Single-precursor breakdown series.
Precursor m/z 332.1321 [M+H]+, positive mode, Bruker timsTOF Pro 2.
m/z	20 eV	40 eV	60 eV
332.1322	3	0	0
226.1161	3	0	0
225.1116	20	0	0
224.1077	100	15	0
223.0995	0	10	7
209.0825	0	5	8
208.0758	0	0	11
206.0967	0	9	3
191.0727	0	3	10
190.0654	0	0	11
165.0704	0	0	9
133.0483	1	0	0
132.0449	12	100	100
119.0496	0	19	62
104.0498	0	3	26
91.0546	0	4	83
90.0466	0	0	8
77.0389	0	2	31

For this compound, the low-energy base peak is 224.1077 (C15H14NO+) and the high-energy base peak is 132.0449 (C8H6NO+).
- Assigned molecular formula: C18H21NO3S
- In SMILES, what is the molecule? O=S(CCOC)Cc1cccc(NC(=O)c2cccc(C)c2)c1
